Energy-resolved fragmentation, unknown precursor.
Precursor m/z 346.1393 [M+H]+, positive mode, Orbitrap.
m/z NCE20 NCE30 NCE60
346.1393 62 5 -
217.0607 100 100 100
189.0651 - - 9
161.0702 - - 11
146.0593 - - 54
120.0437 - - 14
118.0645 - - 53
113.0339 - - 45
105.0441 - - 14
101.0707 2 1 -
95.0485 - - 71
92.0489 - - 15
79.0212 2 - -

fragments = 217.0607 C11H9N2O3+, 161.0702 C9H9N2O+, 146.0593 C9H8NO+, 120.0437 C7H6NO+, 118.0645 C8H8N+, 113.0339 C4H5N2O2+, 95.0485 C6H7O+, 92.0489 C6H6N+
formula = C17H19N3O5
smiles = CC1(c2cccc(C(=O)N3CC4COCC(C3)O4)c2)NC(=O)NC1=O
